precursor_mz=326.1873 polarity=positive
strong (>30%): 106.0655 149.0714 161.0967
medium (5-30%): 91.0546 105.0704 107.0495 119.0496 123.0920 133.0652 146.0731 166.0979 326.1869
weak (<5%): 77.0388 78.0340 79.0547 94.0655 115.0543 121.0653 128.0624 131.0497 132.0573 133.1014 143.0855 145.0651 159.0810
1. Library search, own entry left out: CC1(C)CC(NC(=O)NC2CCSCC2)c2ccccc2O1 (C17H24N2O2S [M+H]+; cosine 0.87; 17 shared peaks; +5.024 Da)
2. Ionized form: [M+H]+
3. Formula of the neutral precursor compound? C19H23N3O2
4. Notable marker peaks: 91.0546 = benzyl/tropylium
5. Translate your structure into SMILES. CC1(C)CC(NC(=O)NCCc2ccccn2)c2ccccc2O1
6. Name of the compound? 3-(2,2-dimethyl-3,4-dihydro-2H-1-benzopyran-4-yl)-1-[2-(pyridin-2-yl)ethyl]urea
7. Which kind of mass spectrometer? Bruker timsTOF Pro 2
8. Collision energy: stepped 20/40/60 eV
9. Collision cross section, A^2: 180.6
